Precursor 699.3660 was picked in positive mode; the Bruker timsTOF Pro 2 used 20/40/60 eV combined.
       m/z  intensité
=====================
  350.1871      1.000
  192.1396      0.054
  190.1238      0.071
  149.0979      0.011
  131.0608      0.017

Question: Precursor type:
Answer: [2M+H]+
Question: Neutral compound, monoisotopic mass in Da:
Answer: 349.1790
Question: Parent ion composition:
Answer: C42H47N6O4+
Question: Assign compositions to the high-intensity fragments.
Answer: 350.1871 C21H24N3O2+; 192.1396 C12H18NO+; 190.1238 C12H16NO+
Question: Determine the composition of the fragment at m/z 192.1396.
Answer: C12H18NO+
Question: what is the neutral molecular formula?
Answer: C21H23N3O2
Question: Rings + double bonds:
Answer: 12
Question: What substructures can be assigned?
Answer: amide; methoxy; benzene ring; pyridine
Question: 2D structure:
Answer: COc1ccc2c(c1)CC(C)N(C(=O)Cc1c[nH]c3ncccc13)C2C
